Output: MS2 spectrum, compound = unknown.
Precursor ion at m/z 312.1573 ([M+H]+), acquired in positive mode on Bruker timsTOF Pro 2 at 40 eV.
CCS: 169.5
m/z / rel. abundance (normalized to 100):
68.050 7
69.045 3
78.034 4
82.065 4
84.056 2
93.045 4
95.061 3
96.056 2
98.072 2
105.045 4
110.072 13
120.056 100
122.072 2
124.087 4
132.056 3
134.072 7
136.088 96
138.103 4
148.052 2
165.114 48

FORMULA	C15H17N7O
GROUPS	secondary amine, pyridine
SMILES	Cc1nc2n(n1)CC(NCc1nc(-c3cccnc3)no1)CC2
